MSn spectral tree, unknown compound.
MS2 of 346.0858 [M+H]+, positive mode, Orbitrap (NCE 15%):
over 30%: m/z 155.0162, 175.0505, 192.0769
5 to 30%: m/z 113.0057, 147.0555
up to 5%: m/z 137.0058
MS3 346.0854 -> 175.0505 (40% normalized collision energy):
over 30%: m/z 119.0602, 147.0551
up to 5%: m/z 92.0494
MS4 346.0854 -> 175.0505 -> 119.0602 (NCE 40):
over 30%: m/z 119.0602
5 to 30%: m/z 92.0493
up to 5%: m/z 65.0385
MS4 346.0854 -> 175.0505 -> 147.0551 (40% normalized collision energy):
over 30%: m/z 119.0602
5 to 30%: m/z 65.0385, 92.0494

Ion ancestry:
C16H16N3O4S+ -(C7H9NO2S)-> C9H7N2O2+ -(C2O2)-> C7H7N2+
C16H16N3O4S+ -(C7H9NO2S)-> C9H7N2O2+ -(CO)-> C8H7N2O+
Formula	C16H15N3O4S
Smiles	O=C(O)CC(NC(=O)Cn1c(=O)[nH]c2ccccc21)c1cccs1
